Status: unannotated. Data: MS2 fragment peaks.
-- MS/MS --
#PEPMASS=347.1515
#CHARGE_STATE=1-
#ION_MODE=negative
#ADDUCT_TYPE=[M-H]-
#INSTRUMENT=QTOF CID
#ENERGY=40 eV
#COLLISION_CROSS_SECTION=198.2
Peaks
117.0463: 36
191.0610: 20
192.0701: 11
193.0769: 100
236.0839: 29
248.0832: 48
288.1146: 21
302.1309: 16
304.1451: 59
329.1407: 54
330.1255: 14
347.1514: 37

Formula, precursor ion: C20H19N4O2-. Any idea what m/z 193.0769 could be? C13H9N2-. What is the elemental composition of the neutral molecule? C20H20N4O2. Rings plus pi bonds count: 13. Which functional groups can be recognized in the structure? amide; aniline nitrogen; nitrile; benzene ring; pyrrolidine. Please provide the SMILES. N#Cc1ccc(Nc2cccc(C(=O)N3CCC(CC(N)=O)C3)c2)cc1.
